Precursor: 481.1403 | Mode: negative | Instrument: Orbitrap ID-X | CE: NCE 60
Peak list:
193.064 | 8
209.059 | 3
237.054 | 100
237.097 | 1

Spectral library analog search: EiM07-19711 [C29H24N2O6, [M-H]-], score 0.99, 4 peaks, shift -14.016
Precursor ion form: [M-H]-
Q: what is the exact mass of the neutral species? 482.1478
Empirical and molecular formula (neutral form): C28H22N2O6
Is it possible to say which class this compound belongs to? Neoflavones
Output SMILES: O=c1cc(-c2ccccc2)c2ccc(OCC(=O)NC(Cc3c[nH]c4ccccc34)C(=O)O)cc2o1
